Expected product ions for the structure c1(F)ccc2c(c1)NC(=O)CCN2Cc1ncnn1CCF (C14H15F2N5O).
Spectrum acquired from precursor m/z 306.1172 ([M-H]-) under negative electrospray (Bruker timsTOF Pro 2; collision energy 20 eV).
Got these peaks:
135.036 10
177.048 2
178.054 13
191.063 30
205.078 3
268.101 3
286.111 100
306.117 29
CCS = 162.9
